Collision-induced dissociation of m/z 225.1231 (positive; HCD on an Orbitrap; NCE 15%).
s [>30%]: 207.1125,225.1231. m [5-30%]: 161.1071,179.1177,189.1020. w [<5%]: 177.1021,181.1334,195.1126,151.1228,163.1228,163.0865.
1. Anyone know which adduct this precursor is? [M+H]+
2. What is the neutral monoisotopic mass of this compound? 224.1161
3. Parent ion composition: C11H17N2O3+
4. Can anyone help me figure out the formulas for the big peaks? 207.1125 C11H15N2O2+, 179.1177 C10H15N2O+, 161.1071 C10H13N2+
5. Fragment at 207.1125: C11H15N2O2+
6. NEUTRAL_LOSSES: H2O (water) to 207.1125, CH2O2 (formic acid (or H2O + CO)) to 179.1177
7. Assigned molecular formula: C11H16N2O3
8. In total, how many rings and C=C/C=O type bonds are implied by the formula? 5
9. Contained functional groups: carboxylic acid; pyrazole
10. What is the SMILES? CCn1cc(C(=O)O)c(C2CCOCC2)n1
11. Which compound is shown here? 1-ethyl-3-(oxan-4-yl)-1H-pyrazole-4-carboxylic acid
